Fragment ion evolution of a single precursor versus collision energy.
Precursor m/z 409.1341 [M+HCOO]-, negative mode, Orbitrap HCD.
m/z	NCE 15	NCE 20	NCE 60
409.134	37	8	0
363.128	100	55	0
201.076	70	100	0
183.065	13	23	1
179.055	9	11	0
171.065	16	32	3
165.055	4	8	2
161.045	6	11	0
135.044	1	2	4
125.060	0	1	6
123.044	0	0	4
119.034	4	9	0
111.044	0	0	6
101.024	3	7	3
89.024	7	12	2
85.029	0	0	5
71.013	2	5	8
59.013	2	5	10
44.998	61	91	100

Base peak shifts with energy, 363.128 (C15H23O10-) first, then 44.998 (CHO2-) at the top of the ramp.
1. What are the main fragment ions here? 363.128 C15H23O10-, 201.076 C9H13O5-, 183.065 C9H11O4-, 179.055 C6H11O6-, 171.065 C8H11O4-, 161.045 C6H9O5-, 89.024 C3H5O3-, 59.013 C2H3O2-
2. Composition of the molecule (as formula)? C15H24O10
3. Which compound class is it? Organic oxygen compounds / Organooxygen compounds
4. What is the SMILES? OCC1OC(OC2OCCC3C(O)C4OC4(CO)C23)C(O)C(O)C1O
5. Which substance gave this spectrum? Dihydrocatalpol
